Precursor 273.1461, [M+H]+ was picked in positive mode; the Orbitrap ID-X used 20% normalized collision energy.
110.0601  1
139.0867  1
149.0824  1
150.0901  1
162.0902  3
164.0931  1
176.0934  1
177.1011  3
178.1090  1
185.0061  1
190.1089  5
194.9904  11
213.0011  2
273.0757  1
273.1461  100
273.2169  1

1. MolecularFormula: C13H16N6O
2. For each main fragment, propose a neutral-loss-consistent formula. 190.1089 C9H12N5+
3. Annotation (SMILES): Cc1cc(CN(C)c2c(C)c(C)nc3ncnn23)no1
